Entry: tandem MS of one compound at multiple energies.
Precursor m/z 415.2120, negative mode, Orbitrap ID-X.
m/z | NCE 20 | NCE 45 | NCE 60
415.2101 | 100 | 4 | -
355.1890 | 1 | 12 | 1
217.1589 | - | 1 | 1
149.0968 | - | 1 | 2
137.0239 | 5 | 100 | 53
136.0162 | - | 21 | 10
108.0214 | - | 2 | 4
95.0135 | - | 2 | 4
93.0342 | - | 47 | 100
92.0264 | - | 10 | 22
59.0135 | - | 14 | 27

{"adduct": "[M-H]-", "fragments": "355.1890 C22H27O4-; 137.0239 C7H5O3-; 136.0162 C7H4O3-; 93.0342 C6H5O-; 92.0264 C6H4O-; 59.0135 C2H3O2-", "formula": "C24H32O6", "np_class": "Terpenoids / Sesquiterpenoids / Daucane sesquiterpenoids", "smiles": "CC(=O)OC1CC(O)(C(C)C)C2C(OC(=O)c3ccc(O)cc3)CC(C)=CCC12C", "name": "8-Daucene-2,4,6-triol, O-(4-Hydroxybenzoyl), 2-Ac"}
